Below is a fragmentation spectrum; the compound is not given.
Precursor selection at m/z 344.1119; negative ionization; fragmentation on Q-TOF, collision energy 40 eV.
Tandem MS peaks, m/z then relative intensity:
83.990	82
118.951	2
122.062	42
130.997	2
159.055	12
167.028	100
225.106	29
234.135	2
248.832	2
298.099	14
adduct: [M+HCOO]-
formula: C13H21N3OS2
name: 3-{[1-(methylsulfanyl)cyclobutyl]methyl}-1-[1-(1,3-thiazol-2-yl)propyl]urea
smiles: CCC(NC(=O)NCC1(SC)CCC1)c1nccs1
